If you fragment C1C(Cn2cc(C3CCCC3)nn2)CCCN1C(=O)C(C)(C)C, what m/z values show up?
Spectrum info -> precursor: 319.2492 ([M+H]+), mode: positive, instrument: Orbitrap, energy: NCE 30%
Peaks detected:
57.070: 100; 95.085: 11; 98.096: 14; 124.112: 17; 168.138: 5; 182.154: 94; 197.165: 3; 206.130: 3; 235.192: 18; 319.251: 9
